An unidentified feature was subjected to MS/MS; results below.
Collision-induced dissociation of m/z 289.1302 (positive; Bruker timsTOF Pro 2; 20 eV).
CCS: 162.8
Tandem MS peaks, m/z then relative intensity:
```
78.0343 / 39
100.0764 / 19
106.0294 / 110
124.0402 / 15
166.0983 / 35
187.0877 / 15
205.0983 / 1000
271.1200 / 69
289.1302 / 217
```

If [M+H]+ is correct, the neutral compound is 289.1302 - 1.0073 = 288.1229 Da.
The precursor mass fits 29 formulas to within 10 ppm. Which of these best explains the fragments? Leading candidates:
C14H16N4O3 +2.4 ppm, 100%
C9H17ClN8O +5.3 ppm, 100%
C8H17N8O2P +6.0 ppm, 100%
Parsimony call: C14H16N4O3 (+2.4 ppm, RDBE 9) beats C9H17ClN8O, which covers the fragments equally but needs more heteroatom kinds.
Main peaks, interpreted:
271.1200 C14H15N4O2+, loss of water (H2O)
205.0983 C11H13N2O2+, loss of C3H4N2O
166.0983 C8H12N3O+, loss of C6H5NO2
106.0294 C6H4NO+, loss of C8H13N3O2
78.0343 C5H4N+, loss of C9H13N3O3
For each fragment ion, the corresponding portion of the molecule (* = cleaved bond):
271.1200 *CCN(C(=O)c1ccccn1)C(c1nc(C)no1)C(*)C
205.0983 *C1C(C)OCCN1C(=O)c1ccccn1
106.0294 *C(=O)c1ccccn1
78.0343 *c1ccccn1
Structure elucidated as Cc1noc(C2C(C)OCCN2C(=O)c2ccccn2)n1; its formula is C14H16N4O3.
